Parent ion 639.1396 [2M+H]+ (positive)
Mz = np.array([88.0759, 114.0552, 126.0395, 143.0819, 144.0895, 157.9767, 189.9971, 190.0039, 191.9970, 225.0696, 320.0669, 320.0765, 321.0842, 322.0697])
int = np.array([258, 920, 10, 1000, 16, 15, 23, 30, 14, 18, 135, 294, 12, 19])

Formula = C11H17N3O4S2
Smiles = CNS(=O)(=O)c1ccc(CNC(=O)N2CCOCC2)s1
Name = N-{[5-(methylsulfamoyl)thiophen-2-yl]methyl}morpholine-4-carboxamide
Instrument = Bruker timsTOF Pro 2
Collision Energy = 40 eV
Ccs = 222.5
